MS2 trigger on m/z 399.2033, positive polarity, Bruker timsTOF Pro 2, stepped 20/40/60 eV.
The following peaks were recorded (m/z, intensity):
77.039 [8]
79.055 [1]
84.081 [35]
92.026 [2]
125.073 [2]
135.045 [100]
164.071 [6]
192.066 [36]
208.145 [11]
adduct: [M+H]+
neutral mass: 398.1954
precursor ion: C21H27N4O4+
fragments: 208.145 C11H18N3O+; 192.066 C10H10NO3+; 164.071 C9H10NO2+; 135.045 C8H7O2+; 84.081 C5H10N+; 77.039 C6H5+
diagnostic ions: 135.045 = methylenedioxybenzyl or methoxybenzoyl; 84.081 = tetrahydropyridinium (piperidine type); 77.039 = phenyl
formula: C21H26N4O4
rdbe: 11
groups: amide, methoxy, benzene ring, piperidine
smiles: COc1ccccc1C(=O)NCC(=O)N1CCCCC1c1nnc(C2CCC2)o1
